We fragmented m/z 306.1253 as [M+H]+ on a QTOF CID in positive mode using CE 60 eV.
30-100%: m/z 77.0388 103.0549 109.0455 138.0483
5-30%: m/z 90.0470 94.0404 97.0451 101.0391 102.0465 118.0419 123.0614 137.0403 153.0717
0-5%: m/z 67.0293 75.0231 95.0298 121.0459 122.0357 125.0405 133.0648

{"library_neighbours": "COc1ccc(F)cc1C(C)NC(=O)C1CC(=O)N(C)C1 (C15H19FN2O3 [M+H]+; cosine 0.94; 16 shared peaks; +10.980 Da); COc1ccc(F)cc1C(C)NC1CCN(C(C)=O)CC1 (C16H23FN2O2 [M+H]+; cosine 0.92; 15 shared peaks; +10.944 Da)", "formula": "C15H16FN3O3", "fragments": "137.0403 C8H6FO+, 109.0455 C7H6F+, 77.0388 C6H5+", "smiles": "C(=O)(OC)c1ccc(NC(C)c2cc(F)ccc2OC)nn1", "name": "methyl 6-{[1-(5-fluoro-2-methoxyphenyl)ethyl]amino}pyridazine-3-carboxylate"}
